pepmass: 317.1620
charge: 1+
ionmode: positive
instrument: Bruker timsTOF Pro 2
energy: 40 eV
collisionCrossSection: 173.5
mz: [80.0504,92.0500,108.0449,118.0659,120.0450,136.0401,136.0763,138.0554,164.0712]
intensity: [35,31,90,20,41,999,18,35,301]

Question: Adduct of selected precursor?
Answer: [M+H]+
Question: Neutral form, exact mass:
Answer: 316.1535
Question: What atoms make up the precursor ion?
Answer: C16H21N4O3+
Question: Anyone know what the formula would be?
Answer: C16H20N4O3
Question: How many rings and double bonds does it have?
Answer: 9
Question: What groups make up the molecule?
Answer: amide, alcohol, pyridine, pyrazole
Question: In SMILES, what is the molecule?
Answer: CCOc1nc(C)ccc1C(=O)NC1CC(O)C1n1cccn1
Question: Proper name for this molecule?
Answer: 2-ethoxy-N-[(1S,2R,3R)-3-hydroxy-2-(1H-pyrazol-1-yl)cyclobutyl]-6-methylpyridine-3-carboxamide
